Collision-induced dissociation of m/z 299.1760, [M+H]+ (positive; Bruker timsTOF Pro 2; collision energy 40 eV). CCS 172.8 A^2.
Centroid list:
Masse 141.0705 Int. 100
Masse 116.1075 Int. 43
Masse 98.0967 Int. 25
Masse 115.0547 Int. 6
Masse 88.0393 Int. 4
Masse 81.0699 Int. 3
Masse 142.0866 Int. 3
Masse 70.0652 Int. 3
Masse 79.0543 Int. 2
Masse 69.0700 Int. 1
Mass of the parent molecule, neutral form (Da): 298.1681
Precursor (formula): C18H23N2O2+
Fragment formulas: 142.0866 C7H12NO2+; 141.0705 C11H9+; 116.1075 C6H14NO+; 98.0967 C6H12N+; 81.0699 C6H9+
Looking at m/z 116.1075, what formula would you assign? C6H14NO+
What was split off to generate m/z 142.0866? C11H11N
Deduce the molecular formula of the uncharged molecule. C18H22N2O2
What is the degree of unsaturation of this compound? 9
functional_groups: alcohol; urea; benzene ring; piperidine
Structure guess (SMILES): O=C(NCc1ccc2ccccc2c1)N1CCCC(CO)C1
